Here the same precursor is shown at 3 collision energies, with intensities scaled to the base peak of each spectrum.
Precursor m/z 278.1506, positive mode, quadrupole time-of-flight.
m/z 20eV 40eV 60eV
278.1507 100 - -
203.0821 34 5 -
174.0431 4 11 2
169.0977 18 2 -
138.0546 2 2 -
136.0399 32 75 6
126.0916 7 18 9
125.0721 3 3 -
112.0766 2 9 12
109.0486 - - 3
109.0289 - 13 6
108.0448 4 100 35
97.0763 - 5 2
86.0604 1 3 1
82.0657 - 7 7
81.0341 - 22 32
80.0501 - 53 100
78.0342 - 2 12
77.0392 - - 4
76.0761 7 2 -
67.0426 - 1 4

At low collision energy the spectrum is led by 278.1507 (C14H20N3O3+); at high energy, 80.0501 (C5H6N+) takes over.
1. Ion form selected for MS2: [M+H]+
2. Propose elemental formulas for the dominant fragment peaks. 203.0821 C11H11N2O2+, 174.0431 C9H6N2O2+, 169.0977 C8H13N2O2+, 136.0399 C7H6NO2+, 126.0916 C7H12NO+, 112.0766 C6H10NO+, 109.0289 C6H5O2+, 108.0448 C6H6NO+
3. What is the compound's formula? C14H19N3O3
4. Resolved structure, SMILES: CN1CCOC2CN(C(=O)c3ocnc3C3CC3)CC21
5. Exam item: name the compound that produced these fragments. 5-[(4aS,7aR)-4-methyl-octahydropyrrolo[3,4-b][1,4]oxazine-6-carbonyl]-4-cyclopropyl-1,3-oxazole
